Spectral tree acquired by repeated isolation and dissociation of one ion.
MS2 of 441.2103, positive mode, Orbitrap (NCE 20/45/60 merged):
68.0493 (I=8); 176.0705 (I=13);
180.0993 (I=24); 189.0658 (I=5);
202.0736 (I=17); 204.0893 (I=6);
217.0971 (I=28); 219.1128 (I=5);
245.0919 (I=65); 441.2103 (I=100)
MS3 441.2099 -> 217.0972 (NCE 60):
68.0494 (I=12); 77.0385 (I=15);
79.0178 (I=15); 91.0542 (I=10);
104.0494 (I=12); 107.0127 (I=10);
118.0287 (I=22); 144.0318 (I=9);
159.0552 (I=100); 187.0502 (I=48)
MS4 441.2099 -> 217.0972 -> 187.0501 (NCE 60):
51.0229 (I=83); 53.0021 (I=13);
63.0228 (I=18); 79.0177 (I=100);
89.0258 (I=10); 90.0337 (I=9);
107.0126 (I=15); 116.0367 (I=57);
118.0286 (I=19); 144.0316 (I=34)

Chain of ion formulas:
C21H28F3N4O3+ -(C9H15F3N2O)-> C12H13N2O2+ -(C2H6)-> C10H7N2O2+
{"adduct": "[M+H]+", "formula": "C21H27F3N4O3", "smiles": "COc1ccc(OC)c(-c2cc(C(=O)NCC3CCN(CC(F)(F)F)CC3)n(C)n2)c1"}
